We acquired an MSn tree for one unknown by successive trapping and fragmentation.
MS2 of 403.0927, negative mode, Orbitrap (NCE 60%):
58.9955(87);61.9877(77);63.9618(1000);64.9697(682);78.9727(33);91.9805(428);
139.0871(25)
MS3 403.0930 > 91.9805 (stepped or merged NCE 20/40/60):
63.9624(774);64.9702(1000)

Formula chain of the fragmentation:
C17H24ClN2O3S2- -(C16H22ClNOS)-> CH2NO2S-
Anyone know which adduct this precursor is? [M-H]-
Formula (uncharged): C17H25ClN2O3S2
Give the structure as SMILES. O=S(=O)(Cc1ccccc1Cl)NCC1(N2CCSCC2)CCOCC1
